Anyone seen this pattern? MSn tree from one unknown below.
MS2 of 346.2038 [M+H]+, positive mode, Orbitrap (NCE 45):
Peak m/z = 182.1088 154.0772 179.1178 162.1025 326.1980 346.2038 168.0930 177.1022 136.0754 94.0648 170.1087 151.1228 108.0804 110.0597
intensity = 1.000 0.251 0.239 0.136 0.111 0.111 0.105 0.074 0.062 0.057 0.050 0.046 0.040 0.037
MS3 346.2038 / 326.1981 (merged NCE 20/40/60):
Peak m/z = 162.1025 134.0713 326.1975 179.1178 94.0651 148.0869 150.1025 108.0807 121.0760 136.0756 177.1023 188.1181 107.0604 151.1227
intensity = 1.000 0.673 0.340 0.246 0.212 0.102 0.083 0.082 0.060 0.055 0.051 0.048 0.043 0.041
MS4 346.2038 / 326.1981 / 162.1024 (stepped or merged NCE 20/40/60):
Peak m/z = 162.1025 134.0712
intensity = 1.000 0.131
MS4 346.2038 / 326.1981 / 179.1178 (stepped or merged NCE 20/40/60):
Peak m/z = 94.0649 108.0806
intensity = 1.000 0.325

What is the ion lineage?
C18H25FN5O+, minus FH gives C18H24N5O+, minus C9H12N2O gives C9H12N3+
C18H25FN5O+, minus FH gives C18H24N5O+, minus C8H9N3 gives C10H15N2O+
{"formula": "C18H24FN5O", "smiles": "CCc1ncnc(N2CCCN(Cc3ccn(C)c(=O)c3)CC2)c1F"}
